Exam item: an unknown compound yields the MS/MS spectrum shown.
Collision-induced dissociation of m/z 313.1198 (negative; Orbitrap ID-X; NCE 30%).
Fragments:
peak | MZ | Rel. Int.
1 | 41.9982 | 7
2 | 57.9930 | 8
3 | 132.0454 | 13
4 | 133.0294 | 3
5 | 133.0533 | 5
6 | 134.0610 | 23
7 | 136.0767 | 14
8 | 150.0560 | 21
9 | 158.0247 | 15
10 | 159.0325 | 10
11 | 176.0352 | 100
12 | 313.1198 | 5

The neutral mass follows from [M-H]- as 313.1198 + 1.0073 = 314.1271 Da.
22 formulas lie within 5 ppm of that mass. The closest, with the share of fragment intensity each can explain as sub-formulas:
C17H18N2O4 +1.3 ppm, 100%
C15H20F2N2OS +2.0 ppm, 74%
C14H19FN2O5 -2.3 ppm, 93%
C11H19N6O3P +4.6 ppm, 100%
Parsimony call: C17H18N2O4 (+1.3 ppm, RDBE 10) beats C11H19N6O3P, which covers the fragments equally but needs more heteroatom kinds.
Reading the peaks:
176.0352 C9H6NO3-, loss of C8H11NO
158.0247 C9H4NO2-, loss of C8H13NO2
150.0560 C8H8NO2-, loss of C9H9NO2
136.0767 C8H10NO-, loss of C9H7NO3
134.0610 C8H8NO-, loss of C9H9NO3
Which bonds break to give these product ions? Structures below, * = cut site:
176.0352 *C(=O)Cc1ccc(C(=O)NO)cc1
158.0247 *NC(=O)c1ccc(CC(*)=O)cc1
150.0560 *Cc1ccc(C(=O)NO)cc1
136.0767 *N(CCO)c1ccccc1
Everything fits HPOB, C17H18N2O4, SMILES O=C(NO)c1ccc(CC(=O)N(CCO)c2ccccc2)cc1.
